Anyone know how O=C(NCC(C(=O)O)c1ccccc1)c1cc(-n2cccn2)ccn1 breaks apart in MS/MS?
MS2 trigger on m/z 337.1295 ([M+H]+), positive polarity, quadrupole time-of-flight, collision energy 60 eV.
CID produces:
69.046 9 C3H5N2+
76.019 21 C5H2N+
77.040 13 C6H5+
90.034 3 C6H4N+
103.055 48 C8H7+
117.045 8 C7H5N2+
144.056 100 C8H6N3+
162.067 3
Collision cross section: 178.9
